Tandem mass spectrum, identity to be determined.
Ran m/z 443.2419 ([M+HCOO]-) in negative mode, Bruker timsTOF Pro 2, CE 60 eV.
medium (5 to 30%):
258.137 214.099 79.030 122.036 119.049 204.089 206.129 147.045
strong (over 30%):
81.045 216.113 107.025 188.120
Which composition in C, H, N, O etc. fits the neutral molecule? C21H30N6O2. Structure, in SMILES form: Cc1c(NC(=O)c2cnn(CC(=O)NC3CCCCC3)c2)cnn1C1CCCC1.
